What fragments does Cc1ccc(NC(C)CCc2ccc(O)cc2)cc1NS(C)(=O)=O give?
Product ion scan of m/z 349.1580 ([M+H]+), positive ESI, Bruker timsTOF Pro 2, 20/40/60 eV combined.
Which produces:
over 30%	107.0497
5 to 30%	77.0387 / 105.0577 / 121.0764 / 122.0844 / 149.0964 / 201.0697 / 349.1591
CCS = 180.8
